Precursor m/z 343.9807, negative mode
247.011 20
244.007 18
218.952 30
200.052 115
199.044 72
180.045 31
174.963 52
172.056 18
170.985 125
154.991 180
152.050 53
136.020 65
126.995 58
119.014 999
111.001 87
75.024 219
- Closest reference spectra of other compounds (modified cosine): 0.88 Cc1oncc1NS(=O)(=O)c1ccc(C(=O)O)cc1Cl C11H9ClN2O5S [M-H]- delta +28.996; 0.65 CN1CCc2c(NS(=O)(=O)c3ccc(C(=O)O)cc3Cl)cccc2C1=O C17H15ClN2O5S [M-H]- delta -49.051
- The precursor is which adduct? [M-H]-
- Calc. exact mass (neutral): 344.9874
- Which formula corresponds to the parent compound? C13H9ClFNO5S
- Exercise: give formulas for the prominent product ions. 119.014 C7H3O2-, 111.001 C6H4Cl-, 75.024 C6H3-
- Suggested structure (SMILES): O=C(O)c1ccc(S(=O)(=O)Nc2c(O)cccc2F)c(Cl)c1
- Instrument: Bruker timsTOF Pro 2
- Energy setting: 40 eV
- Collision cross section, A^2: 166.5
